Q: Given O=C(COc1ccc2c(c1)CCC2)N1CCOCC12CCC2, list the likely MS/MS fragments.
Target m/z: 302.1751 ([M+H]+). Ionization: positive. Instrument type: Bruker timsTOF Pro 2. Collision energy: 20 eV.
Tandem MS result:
s (over 30%): 218.118 / 302.175 | m (5 to 30%): 147.081 / 236.129 | w (up to 5%): 140.107 / 128.107
CCS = 178.1
